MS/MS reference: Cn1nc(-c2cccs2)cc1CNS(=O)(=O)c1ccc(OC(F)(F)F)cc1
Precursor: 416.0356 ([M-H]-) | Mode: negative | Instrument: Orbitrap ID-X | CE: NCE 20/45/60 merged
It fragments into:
strong (>30%): 64.9697 [HO2S-] 84.9900 [CF3O-] 107.9907 224.9836 416.0357 [C16H13F3N3O3S2-]
medium (5-30%): 54.0343 163.0331 [C8H7N2S-]
weak (<5%): 56.9798 63.9618 [O2S-] 177.0164 239.9941
